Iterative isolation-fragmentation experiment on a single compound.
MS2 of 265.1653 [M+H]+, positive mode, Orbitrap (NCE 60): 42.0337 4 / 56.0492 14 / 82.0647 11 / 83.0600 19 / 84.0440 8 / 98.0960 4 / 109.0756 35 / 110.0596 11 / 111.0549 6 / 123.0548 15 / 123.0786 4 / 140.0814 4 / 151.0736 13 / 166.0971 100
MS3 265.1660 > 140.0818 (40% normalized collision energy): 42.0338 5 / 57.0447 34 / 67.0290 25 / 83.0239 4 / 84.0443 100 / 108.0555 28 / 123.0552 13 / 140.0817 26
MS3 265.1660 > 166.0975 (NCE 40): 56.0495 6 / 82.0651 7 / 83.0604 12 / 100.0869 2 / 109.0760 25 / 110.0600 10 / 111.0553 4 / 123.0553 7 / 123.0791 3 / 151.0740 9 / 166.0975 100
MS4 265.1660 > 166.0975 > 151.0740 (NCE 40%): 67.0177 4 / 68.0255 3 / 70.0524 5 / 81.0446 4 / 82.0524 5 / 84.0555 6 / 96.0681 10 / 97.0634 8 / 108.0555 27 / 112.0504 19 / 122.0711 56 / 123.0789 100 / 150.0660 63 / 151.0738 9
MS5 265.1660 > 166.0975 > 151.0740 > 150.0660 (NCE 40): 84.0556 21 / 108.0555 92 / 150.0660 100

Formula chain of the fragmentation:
C13H21N4O2+ -(C7H11NO)-> C6H10N3O+
C13H21N4O2+ -(C5H9NO)-> C8H12N3O+ -(CH3)-> C7H9N3O+ -(H)-> C7H8N3O+
1. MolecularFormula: C13H20N4O2
2. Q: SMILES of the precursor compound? c1c(C)nc(N2CCNC(=O)C2CCC)nc1OC
